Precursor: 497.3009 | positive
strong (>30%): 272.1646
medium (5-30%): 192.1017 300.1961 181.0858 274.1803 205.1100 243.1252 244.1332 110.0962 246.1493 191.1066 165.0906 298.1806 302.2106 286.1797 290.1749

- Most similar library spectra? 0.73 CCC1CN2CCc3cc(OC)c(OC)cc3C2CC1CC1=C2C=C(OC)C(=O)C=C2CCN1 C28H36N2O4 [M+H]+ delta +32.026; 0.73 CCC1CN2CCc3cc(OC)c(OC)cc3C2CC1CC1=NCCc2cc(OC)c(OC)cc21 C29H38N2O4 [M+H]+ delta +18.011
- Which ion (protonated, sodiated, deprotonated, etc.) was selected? [M+H]+
- Assigned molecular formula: C29H40N2O5
- Fragmentation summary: 300.1961 C19H26NO2+; 274.1803 C17H24NO2+; 272.1646 C17H22NO2+; 205.1100 C12H15NO2+; 192.1017 C11H14NO2+
- Assigned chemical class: Emetine alkaloids
- Identify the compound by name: challenge-213
- Structure, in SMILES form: CCC1C[N+]2([O-])CCc3cc(OC)c(OC)cc3C2CC1CC1NCCc2cc(OC)c(OC)cc21
- Instrument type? Orbitrap ID-X
- CE: NCE 45%
